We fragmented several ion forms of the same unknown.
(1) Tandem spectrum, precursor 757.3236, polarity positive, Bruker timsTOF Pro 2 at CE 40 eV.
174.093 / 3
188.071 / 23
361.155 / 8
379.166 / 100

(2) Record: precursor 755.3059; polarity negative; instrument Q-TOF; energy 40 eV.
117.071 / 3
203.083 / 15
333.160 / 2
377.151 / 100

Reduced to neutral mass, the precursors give 378.1582 from 757.3236 as [2M+H]+; 378.1566 from 755.3059 as [2M-H]-.
Q: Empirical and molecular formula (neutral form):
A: C22H22N2O4
Q: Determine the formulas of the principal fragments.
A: from the [2M-H]- precursor, 377.151 C22H21N2O4-, 203.083 C11H11N2O2-
Q: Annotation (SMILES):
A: O=C(O)C1CN(C(=O)c2cccc(N3CCCC3=O)c2)CC1c1ccccc1
